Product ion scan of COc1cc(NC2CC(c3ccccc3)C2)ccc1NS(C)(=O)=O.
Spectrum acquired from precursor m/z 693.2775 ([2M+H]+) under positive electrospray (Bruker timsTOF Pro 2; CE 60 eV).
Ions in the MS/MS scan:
Dominant, > 30 % at m/z 131.086.
Intermediate, 5–30 % at m/z 91.052 91.055 129.070 138.080.
